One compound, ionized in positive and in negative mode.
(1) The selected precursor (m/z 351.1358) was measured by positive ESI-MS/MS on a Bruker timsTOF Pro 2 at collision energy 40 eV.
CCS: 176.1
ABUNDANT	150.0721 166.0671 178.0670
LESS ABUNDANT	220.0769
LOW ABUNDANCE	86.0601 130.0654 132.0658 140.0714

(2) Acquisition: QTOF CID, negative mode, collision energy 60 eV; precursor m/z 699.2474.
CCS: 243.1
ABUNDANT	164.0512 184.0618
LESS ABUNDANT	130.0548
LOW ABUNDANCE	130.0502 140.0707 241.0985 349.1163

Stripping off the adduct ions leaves 350.1285 from 351.1358 as [M+H]+, 350.1273 from 699.2474 as [2M-H]-.
Formula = C17H19FN2O5
Fragments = from the [2M-H]- precursor, 241.0985 C14H13N2O2-, 184.0618 C8H10NO4-, 164.0512 C9H7FNO-, 130.0502 C5H8NO3-
Name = 4-[3-(6-fluoro-2-oxo-1,2,3,4-tetrahydroquinolin-1-yl)propanoyl]morpholine-2-carboxylic acid
Smiles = O=C(O)C1CN(C(=O)CCN2C(=O)CCc3cc(F)ccc32)CCO1
